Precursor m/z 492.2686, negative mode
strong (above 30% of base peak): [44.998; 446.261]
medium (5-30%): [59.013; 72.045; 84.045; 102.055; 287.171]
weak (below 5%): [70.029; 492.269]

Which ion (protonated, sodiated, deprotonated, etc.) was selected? [M+HCOO]-. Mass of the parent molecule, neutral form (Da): 447.2693. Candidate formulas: C19H37N5O7 (+2.5 ppm), C17H40ClF2N7S (-4.1 ppm), C21H42N3O3PS (+4.4 ppm); 36 CHNOPSFCl formulas within 5 ppm. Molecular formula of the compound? C19H37N5O7. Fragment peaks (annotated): 446.261 C19H36N5O7-, 287.171 C12H23N4O4-, 44.998 CHO2-. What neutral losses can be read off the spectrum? CH2O2 (formic acid from the adduct) to 446.261. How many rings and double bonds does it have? 4. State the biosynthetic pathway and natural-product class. Carbohydrates > Polyols > Amino cyclitols. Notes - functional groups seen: alcohol; primary amine; secondary amine. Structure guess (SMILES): CNC1C(O)C(OC2C(N)CC(N)C(OC3OC(CN)=CCC3N)C2O)OCC1(C)O. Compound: sisomicin. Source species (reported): Micromonospora inyonensis. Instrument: Orbitrap ID-X. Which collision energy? NCE 15/20/60 merged.
